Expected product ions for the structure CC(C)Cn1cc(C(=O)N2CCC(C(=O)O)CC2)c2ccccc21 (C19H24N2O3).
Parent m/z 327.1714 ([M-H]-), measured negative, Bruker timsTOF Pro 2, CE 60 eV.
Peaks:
• 227.120 — 100;
• 116.051 — 94;
• 143.038 — 17;
• 144.045 — 15;
• 130.067 — 12;
• 128.049 — 9;
• 156.082 — 6;
• 114.036 — 3;
• 170.063 — 2;
• 143.075 — 2;
• 158.063 — 2
